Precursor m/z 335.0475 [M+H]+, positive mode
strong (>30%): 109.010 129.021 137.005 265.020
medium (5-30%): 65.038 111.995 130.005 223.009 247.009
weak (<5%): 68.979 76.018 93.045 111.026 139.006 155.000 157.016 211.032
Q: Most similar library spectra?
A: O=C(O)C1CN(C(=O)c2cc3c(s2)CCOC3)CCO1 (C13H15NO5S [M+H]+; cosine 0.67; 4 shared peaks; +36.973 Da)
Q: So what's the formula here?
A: C13H11ClN6OS
Q: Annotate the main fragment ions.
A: 265.020 C12H10ClN2OS+; 247.009 C12H8ClN2S+; 211.032 C12H7N2S+; 137.005 C7H5OS+; 129.021 C5H6ClN2+; 111.995 C5H3ClN+; 109.010 C6H5S+; 76.018 C5H2N+
Q: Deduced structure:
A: O=C(CC(c1ccsc1)n1cnnn1)Nc1ccc(Cl)cn1
Q: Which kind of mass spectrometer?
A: Orbitrap ID-X, MSn scans merged into one pseudo-MS2
Q: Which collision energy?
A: NCE 15/20/40/60 merged
